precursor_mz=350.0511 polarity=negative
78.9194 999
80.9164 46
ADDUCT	[M-H]-
FORMULA	C15H18BrN3O2
FRAGMENTS	78.9194 Br-
SMILES	CCC1CC(C(=O)Nc2cnc3c(Br)cccn23)CCO1
INSTRUMENT	Bruker timsTOF Pro 2
COLLISION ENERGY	60 eV
CCS	176.4
